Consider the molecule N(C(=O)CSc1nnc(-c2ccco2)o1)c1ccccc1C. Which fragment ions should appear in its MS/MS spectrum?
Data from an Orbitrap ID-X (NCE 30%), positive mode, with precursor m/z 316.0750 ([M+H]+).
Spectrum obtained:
**strong** 149.0340 95.0123
**medium** 316.0746 [C15H14N3O3S+] 177.0476 298.0643 [C15H12N3O2S+] 155.0267 [C6H7N2OS+] 209.0011 [C8H5N2O3S+] 210.1021
